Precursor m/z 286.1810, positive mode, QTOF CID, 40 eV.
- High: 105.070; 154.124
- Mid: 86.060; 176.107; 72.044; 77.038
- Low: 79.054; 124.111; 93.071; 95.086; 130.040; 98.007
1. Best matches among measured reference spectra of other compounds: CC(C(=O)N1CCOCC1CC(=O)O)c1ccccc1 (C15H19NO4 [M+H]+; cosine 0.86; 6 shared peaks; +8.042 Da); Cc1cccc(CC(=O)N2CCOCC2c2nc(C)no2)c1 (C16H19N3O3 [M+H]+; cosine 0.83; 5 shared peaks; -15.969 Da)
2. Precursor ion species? [M+H-H2O]+
3. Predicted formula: C18H25NO3
4. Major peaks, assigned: 176.107 C11H14NO+, 154.124 C9H16NO+, 105.070 C8H9+, 86.060 C4H8NO+, 77.038 C6H5+, 72.044 C3H6NO+
5. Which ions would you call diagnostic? 77.038 = phenyl
6. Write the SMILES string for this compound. c1(C)ccccc1CC(=O)N1CCOCC1C1CCCC1O
